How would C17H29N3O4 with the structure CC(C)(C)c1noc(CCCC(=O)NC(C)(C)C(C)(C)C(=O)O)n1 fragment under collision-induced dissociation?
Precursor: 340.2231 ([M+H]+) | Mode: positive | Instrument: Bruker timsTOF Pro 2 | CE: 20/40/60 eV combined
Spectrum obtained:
{(83.0859, 95)|(86.0605, 71)|(101.0968, 109)|(111.0560, 26)|(114.0558, 58)|(129.0913, 21)|(139.0508, 84)|(146.1185, 46)|(194.1296, 553)|(195.1136, 345)|(212.1401, 439)|(252.1707, 22)|(322.2129, 55)|(340.2236, 1000)}
Ion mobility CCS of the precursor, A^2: 185.8
